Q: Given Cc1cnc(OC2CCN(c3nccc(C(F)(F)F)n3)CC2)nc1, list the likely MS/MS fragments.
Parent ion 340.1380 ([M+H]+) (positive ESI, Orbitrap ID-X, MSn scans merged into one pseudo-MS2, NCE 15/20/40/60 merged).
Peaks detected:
{230.0901, 100%} <C10H11F3N3+> / {176.0431, 67%} <C6H5F3N3+> / {202.0588, 28%} <C8H7F3N3+> / {228.0745, 17%} <C10H9F3N3+> / {129.0259, 10%} <C5H3F2N2+>
{111.0552, 8%} <C5H7N2O+> / {174.0475, 7%} / {100.0193, 6%} / {55.0543, 6%} <C4H7+> / {102.0150, 5%}
{165.0271, 5%} / {79.0290, 4%} <C4H3N2+> / {67.0542, 3%} <C5H7+> / {182.0525, 3%} <C8H6F2N3+> / {65.0385, 3%} <C5H5+>
{154.0411, 3%} / {152.0454, 3%} / {106.0400, 2%} <C5H4N3+>
